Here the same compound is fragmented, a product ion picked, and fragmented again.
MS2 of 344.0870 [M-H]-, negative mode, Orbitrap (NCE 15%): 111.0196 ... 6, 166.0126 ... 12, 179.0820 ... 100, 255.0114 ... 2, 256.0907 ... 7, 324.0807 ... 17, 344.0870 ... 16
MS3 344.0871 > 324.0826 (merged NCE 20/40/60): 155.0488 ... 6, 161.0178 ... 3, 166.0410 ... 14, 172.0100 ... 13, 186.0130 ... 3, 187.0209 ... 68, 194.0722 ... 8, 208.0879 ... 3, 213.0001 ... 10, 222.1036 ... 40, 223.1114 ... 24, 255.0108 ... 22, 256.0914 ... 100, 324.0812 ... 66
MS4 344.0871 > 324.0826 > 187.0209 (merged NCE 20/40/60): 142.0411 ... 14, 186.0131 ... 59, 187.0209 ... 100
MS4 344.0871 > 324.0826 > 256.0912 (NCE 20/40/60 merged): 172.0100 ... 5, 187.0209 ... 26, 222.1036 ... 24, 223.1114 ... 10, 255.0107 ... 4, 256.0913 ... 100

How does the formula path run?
C17H15FN3O2S- -(FH)-> C17H14N3O2S- -(C3O2)-> C14H14N3S-
1. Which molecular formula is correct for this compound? C17H16FN3O2S
2. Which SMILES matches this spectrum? c1(SCc2cc(C#N)ccc2F)nc(O)cc(=O)n1C1CCCC1
